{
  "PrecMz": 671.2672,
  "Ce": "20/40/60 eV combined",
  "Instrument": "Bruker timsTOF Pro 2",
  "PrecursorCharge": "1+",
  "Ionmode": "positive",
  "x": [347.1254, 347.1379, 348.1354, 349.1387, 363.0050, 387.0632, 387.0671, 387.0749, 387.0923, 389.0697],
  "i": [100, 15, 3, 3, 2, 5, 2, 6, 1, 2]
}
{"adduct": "[2M+Na]+", "formula": "C18H17FN4O"}
